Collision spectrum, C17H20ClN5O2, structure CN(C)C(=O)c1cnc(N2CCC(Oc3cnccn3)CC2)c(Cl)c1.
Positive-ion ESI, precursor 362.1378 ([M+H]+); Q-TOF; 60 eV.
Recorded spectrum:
major:
212.0589, 169.0170, 111.9956
moderate:
195.0325, 183.0330, 167.0013, 139.9905, 139.0064
